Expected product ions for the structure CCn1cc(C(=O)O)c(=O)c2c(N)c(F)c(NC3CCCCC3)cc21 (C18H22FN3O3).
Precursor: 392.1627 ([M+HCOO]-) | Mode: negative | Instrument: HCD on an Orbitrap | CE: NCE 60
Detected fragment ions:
picco 44.998: 1000 CHO2- | picco 191.050: 141 | picco 196.051: 32 C11H6N3O- | picco 197.059: 283 | picco 202.042: 61 C10H5FN3O-
picco 210.067: 297 C12H8N3O- | picco 220.089: 70 C11H11FN3O- | picco 224.083: 41 C13H10N3O- | picco 230.073: 224 | picco 244.089: 148
picco 253.121: 86 | picco 272.120: 56 | picco 273.127: 40 | picco 274.136: 152 | picco 302.166: 61 C17H21FN3O-
